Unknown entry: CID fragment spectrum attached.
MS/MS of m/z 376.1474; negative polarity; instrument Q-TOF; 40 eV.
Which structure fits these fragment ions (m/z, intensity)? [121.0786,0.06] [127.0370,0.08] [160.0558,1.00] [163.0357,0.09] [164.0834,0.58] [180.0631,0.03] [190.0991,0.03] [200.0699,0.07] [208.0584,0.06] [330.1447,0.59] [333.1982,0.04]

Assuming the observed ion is [M+HCOO]-, M is 376.1474 - 44.9982 = 331.1492 Da.
Accurate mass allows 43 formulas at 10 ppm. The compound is C18H19F2N3O (-1.3 ppm, 10 rings plus double bonds).
Proposed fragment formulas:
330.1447 C18H18F2N3O-, loss of formic acid from the adduct (CH2O2)
164.0834 C8H10N3O-, loss of C11H10F2O2
163.0357 C10H5F2-, loss of C9H15N3O3
160.0558 C10H7FN-, loss of C9H13FN2O3
127.0370 C7H5F2-, loss of C12H15N3O3
Possible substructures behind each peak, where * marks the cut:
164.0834 *NC(=O)c1cn(C)nc1C1CC1
127.0370 *Cc1c(*)cc(F)cc1F
Verdict: C1CCC(NC(=O)c2cn(C)nc2C2CC2)c2cc(F)cc(F)c21 (formula C18H19F2N3O).
Note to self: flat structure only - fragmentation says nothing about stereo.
